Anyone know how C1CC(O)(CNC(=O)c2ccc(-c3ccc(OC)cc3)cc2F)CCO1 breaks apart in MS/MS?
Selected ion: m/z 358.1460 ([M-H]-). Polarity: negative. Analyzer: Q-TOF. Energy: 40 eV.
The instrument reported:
131.0497 4; 166.0425 10; 181.0659 100; 184.0528 4; 186.0484 13;
201.0715 63; 223.0639 5
